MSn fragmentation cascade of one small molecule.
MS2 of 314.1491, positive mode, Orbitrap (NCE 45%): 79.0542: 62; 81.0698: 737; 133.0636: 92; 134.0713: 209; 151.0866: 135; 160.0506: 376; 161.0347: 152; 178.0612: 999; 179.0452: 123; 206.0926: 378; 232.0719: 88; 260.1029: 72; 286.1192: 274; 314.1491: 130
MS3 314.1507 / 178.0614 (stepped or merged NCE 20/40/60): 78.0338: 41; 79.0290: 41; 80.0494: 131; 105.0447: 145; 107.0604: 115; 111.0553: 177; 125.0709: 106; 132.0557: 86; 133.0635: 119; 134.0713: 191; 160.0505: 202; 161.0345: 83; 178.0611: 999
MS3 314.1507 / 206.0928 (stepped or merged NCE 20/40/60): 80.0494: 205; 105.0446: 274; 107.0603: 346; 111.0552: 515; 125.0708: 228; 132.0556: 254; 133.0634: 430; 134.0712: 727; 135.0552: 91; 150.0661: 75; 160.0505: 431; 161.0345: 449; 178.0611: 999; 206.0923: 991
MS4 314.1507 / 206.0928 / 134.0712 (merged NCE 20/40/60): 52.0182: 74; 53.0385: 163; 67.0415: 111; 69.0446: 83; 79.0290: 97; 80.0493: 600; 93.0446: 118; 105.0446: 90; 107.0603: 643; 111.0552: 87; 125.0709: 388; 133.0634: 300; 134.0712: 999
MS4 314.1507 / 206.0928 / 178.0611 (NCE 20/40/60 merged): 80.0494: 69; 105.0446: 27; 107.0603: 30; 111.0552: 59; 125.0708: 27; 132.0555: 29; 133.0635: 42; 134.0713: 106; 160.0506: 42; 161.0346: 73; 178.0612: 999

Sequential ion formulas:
C17H20N3O3+, minus C9H12O gives C8H8N3O2+
C17H20N3O3+, minus C7H8O gives C10H12N3O2+, minus C3H4O2 gives C7H8N3+
C17H20N3O3+, minus C7H8O gives C10H12N3O2+, minus C2H4 gives C8H8N3O2+
Q: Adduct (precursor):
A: [M+H]+
Q: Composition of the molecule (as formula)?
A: C17H19N3O3
Q: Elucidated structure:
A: CCOC(=O)c1cnn2ccc(NC(=O)C3CC=CCC3)cc12
